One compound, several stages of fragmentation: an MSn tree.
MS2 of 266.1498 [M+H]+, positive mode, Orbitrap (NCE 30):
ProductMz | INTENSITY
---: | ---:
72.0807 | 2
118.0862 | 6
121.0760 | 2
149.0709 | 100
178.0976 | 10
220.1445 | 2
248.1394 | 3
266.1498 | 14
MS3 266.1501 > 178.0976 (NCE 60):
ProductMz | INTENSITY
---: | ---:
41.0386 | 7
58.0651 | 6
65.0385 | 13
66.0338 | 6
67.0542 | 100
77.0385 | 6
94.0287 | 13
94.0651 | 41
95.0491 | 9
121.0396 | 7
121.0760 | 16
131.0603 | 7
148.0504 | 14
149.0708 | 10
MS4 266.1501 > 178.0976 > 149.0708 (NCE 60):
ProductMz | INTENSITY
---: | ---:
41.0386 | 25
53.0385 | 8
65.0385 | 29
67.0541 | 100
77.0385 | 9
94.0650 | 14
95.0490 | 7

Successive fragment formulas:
C13H20N3O3+ -(C4H8O2)-> C9H12N3O+ -(CH3N)-> C8H9N2O+
Predicted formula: C13H19N3O3
Canonical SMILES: CC(C)c1ncncc1C(=O)NCC(C)(C)C(=O)O
